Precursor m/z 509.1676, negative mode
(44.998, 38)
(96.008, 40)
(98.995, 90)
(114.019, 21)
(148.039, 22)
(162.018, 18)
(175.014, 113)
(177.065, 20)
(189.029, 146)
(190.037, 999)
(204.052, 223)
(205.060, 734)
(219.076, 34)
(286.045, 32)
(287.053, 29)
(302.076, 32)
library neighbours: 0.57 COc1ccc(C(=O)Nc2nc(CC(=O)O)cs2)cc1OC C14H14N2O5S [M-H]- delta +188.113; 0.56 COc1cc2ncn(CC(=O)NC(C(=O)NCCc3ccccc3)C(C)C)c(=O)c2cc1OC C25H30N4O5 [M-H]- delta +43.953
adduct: [M+HCOO]-
formula: C24H24N4O6
class: Carboxylic acids and derivatives
groups: ester, amide, methoxy, benzene ring, indole, pyrimidine
smiles: [nH]1cc(CC(NC(=O)Cn2cnc3cc(OC)c(OC)cc3c2=O)C(=O)OC)c2ccccc12
instrument: Orbitrap ID-X
collision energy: NCE 60
